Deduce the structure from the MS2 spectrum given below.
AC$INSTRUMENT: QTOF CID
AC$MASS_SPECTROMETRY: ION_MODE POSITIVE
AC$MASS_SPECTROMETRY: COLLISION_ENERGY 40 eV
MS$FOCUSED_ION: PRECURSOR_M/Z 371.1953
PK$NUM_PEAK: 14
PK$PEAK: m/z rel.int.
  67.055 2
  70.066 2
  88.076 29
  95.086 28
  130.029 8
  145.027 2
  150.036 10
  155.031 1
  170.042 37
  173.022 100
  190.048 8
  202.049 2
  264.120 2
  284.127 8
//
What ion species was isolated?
[M+H]+
Give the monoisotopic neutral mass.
370.1868
Formula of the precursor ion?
C19H26F3N2O2+
Give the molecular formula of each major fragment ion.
284.127 C15H17F3NO+; 190.048 C8H7F3NO+; 173.022 C8H4F3O+; 95.086 C7H11+; 88.076 C4H10NO+
Peak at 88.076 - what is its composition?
C4H10NO+
Neutral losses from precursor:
C4H9NO (morpholine) to 284.127
What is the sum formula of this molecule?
C19H25F3N2O2
Rings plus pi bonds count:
7
Functional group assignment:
amide, tertiary amine, benzene ring, morpholine, trifluoromethyl
Structure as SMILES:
O=C(NCC1(N2CCOCC2)CCCCC1)c1ccccc1C(F)(F)F
